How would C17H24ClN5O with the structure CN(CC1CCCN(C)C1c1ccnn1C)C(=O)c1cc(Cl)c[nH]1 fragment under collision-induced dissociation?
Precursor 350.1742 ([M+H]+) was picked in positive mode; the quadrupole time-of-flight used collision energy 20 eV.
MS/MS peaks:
m (5-30%) at m/z 110.097 [C7H12N+] 319.133 [C16H20ClN4O+] 171.032 [C7H8ClN2O+].
s (30-100%) at m/z 192.150 [C11H18N3+] 350.175 [C17H25ClN5O+].
